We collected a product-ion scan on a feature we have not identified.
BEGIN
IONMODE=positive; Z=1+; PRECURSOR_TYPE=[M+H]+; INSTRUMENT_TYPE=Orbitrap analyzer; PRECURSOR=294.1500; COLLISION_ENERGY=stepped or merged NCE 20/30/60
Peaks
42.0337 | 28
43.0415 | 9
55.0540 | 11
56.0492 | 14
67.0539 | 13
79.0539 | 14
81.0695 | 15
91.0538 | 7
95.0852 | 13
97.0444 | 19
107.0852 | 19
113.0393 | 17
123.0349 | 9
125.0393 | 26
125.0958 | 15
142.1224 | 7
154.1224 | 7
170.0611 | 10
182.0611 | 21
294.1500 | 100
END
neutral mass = 293.1427
precursor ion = C16H21FNO3+
fragments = 182.0611 C9H9FNO2+, 125.0958 C8H13O+, 125.0393 C7H6FO+, 113.0393 C6H6FO+, 107.0852 C8H11+, 97.0444 C6H6F+, 81.0695 C6H9+, 42.0337 C2H4N+
formula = C16H20FNO3
rdbe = 7
groups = amide, benzene ring, aryl fluoride
smiles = O=C(COc1cccc(F)c1)N1CC(C2CCOCC2)C1
